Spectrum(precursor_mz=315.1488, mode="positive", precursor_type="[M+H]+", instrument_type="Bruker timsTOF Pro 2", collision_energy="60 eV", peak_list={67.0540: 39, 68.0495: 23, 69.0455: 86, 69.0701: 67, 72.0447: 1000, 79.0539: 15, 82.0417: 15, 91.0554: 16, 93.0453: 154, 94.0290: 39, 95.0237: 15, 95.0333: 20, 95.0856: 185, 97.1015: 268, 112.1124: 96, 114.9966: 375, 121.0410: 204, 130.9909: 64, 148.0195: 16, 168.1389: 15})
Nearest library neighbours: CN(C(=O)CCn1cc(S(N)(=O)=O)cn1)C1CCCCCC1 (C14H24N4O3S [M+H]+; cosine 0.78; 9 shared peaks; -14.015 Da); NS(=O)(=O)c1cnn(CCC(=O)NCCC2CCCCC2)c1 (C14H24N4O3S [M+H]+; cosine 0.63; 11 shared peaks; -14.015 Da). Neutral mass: 314.1413. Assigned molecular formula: C13H22N4O3S. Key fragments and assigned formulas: 121.0410 C6H5N2O+, 114.9966 C3H3N2OS+, 97.1015 C7H13+, 95.0856 C7H11+, 72.0447 C3H6NO+. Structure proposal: CC1CCCC(NC(=O)CCn2cc(S(N)(=O)=O)cn2)C1.
